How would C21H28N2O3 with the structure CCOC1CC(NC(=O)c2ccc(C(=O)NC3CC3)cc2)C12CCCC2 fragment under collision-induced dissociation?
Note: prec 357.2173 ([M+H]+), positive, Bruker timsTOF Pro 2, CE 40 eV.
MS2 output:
77.0389,18.3; 79.0546,100.0; 81.0701,7.8; 85.0653,2.2; 91.0544,16.2; 97.1016,3.7; 104.0259,6.2; 105.0699,5.9; 107.0862,27.1; 115.0548,2.8; 125.0968,4.0; 132.0210,5.7; 133.0654,2.1; 148.0398,14.6; 160.0761,23.5; 188.0716,51.6; 205.0975,2.3
